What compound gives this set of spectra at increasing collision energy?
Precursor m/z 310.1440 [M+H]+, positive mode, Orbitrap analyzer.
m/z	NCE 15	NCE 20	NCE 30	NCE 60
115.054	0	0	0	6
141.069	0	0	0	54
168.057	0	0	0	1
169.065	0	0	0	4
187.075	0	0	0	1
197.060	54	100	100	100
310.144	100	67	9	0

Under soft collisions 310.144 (C19H20NO3+) leads; under hard collisions 197.060 (C13H9O2+) leads.
{"fragments": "197.060 C13H9O2+; 141.069 C11H9+", "formula": "C19H19NO3", "smiles": "O=C(c1ccc(Oc2ccccc2)cc1)N1C2CCC1COC2"}
